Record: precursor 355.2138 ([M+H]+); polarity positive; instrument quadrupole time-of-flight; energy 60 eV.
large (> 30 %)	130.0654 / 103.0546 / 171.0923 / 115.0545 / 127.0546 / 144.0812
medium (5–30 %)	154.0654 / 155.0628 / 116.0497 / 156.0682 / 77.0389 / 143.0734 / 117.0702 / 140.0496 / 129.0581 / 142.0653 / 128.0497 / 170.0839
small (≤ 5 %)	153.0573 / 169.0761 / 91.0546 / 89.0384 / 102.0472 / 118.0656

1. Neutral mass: 354.2056
2. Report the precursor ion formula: C20H27N4O2+
3. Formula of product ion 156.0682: C10H8N2+
4. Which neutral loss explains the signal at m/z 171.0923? C9H16N2O2
5. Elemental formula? C20H26N4O2
6. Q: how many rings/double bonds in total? 10
7. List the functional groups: amide; tertiary amine; benzene ring; piperazine; pyrazole
8. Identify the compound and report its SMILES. Cn1cc(CN2CCN(C(=O)C3CCCO3)CC2)c(-c2ccccc2)n1
9. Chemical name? 1-[(1-methyl-3-phenyl-1H-pyrazol-4-yl)methyl]-4-(oxolane-2-carbonyl)piperazine
